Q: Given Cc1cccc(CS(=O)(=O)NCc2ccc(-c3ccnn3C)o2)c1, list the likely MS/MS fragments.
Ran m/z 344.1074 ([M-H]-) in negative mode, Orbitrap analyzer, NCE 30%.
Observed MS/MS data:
63.9618,100% <O2S-> | 169.0320,10% <C8H9O2S-> | 174.0664,5% <C9H8N3O-> | 175.0742,10% <C9H9N3O-> | 184.0428,3% <C8H10NO2S-> | 344.1065,18% <C17H18N3O3S->
